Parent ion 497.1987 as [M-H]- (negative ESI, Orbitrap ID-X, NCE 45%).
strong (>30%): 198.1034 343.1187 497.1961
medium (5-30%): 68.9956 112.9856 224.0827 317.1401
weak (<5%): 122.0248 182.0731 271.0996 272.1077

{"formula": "C32H26N4O2", "fragments": "343.1187 C20H15N4O2-, 317.1401 C19H17N4O-, 198.1034 C12H12N3-", "groups": "amide; benzene ring; imidazole", "smiles": "c1cccc(-c2ccccc2C(=O)Nc2ccc(C(=O)N3CCc4[nH]c(C)nc4-c4ccccc43)cc2)c1", "name": "Conivaptan"}
